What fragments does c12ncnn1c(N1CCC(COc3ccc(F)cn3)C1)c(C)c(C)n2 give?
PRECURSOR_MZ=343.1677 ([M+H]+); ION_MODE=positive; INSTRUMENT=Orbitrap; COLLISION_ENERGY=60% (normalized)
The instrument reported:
176.093[1000][C8H10N5+]  67.054[710][C5H7+]  114.035[318][C5H5FNO+]  109.051[273]  230.140[225][C12H16N5+]  180.082[212][C10H11FNO+]  164.093[124][C7H10N5+]  65.039[107][C5H5+]
